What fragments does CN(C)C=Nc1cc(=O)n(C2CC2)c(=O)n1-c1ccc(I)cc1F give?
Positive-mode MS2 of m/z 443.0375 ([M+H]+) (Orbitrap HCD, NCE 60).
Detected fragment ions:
46.0651	11
73.0759	61
98.0712	6
99.0552	100
123.0552	31
166.0612	9
259.9368	10
287.9319	11
